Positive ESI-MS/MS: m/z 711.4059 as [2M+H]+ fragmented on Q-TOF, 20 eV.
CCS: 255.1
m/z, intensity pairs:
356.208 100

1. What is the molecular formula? C19H25N5O2
2. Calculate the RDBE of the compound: 10
